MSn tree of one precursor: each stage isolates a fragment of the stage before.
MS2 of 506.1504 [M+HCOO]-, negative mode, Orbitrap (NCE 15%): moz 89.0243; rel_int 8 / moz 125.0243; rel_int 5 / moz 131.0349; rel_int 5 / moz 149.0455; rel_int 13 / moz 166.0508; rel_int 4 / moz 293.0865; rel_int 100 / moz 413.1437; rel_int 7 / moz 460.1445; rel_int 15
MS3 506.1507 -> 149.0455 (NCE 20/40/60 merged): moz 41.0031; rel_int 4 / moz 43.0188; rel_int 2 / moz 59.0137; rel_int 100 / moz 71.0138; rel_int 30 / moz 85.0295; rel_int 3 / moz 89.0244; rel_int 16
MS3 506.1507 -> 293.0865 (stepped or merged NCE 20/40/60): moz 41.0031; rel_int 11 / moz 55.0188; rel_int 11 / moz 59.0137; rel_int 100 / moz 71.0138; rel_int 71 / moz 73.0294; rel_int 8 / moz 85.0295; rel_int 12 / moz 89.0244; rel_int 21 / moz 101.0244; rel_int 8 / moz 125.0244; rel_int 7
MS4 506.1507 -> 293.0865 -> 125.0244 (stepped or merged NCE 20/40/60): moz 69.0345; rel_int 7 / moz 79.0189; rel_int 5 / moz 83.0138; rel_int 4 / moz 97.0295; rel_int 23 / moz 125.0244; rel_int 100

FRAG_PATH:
C20H28NO14- -(C15H19NO9)-> C5H9O5-
C20H28NO14- -(C9H11NO5)-> C11H17O9- -(C5H12O6)-> C6H5O3-
Formula: C19H27NO12
Class: Organic oxygen compounds > Organooxygen compounds > Carbohydrates and carbohydrate conjugates
Np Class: Shikimates and Phenylpropanoids / Phenylethanoids (C6-C2)
Name: Thalictricoside
Smiles: O=[N+]([O-])CCc1ccc(OC2OC(COC3OCC(O)C(O)C3O)C(O)C(O)C2O)cc1
